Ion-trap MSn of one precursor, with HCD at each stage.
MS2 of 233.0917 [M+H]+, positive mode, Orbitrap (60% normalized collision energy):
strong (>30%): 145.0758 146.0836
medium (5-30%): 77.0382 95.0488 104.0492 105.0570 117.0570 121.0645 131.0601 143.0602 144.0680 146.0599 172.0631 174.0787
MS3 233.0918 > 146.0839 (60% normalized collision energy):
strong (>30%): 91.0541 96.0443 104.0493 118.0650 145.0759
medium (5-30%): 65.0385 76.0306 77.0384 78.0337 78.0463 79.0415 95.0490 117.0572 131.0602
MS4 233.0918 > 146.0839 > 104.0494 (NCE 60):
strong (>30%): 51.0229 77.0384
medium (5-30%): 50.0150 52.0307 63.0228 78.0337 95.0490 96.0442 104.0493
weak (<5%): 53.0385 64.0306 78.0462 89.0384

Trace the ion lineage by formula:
C12H13N2O3+ -(C3H3O3)-> C9H10N2+ -(C2H4N)-> C7H6N+
Elemental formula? C12H12N2O3. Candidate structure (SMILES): n1c(C(=O)O)cc(C)n1-c1ccc(OC)cc1. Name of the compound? 1-(4-methoxyphenyl)-5-methyl-1H-pyrazole-3-carboxylic acid.
